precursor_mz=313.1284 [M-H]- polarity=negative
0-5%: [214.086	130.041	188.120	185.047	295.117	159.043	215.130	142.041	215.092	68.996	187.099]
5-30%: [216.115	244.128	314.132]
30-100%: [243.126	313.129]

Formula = C14H17F3N4O
Groups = alcohol, nitrile, pyrrolidine, trifluoromethyl
Smiles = N1(c2nnc(CC)c(CC)c2C#N)CCC(O)(C(F)(F)F)C1
Instrument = Bruker timsTOF Pro 2
Collision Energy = 20/40/60 eV combined
Ccs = 167.9
